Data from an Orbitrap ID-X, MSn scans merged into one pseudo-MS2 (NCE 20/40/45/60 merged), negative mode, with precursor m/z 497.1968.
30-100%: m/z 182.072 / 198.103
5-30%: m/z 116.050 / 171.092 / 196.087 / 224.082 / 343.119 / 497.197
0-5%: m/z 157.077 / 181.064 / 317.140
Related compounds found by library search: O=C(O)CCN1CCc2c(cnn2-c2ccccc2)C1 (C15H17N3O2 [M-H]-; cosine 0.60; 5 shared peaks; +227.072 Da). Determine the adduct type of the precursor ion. [M-H]-. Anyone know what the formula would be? C32H26N4O2. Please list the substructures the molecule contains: amide, benzene ring, imidazole. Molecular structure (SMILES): Cc1nc2c([nH]1)CCN(C(=O)c1ccc(NC(=O)c3ccccc3-c3ccccc3)cc1)c1ccccc1-2. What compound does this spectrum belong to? Conivaptan.
